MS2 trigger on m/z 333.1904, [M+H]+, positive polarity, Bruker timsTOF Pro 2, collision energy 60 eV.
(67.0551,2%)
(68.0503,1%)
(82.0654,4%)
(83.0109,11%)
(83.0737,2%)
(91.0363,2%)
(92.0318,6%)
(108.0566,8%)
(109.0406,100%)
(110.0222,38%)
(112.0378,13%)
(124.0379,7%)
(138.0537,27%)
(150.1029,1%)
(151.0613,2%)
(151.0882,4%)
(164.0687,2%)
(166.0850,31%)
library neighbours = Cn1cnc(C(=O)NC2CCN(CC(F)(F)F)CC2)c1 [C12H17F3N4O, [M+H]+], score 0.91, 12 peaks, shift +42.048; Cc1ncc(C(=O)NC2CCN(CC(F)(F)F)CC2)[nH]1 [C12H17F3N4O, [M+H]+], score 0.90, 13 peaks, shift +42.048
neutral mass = 332.1824
formula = C15H23F3N4O
fragments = 166.0850 C7H11F3N+; 138.0537 C5H7F3N+; 112.0378 C3H5F3N+; 110.0222 C3H3F3N+; 109.0406 C5H5N2O+
groups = amide, tertiary amine, piperidine, pyrazole, trifluoromethyl
smiles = Cc1cc(C(=O)NC2CCCN(CC(F)(F)F)C2)nn1C(C)C
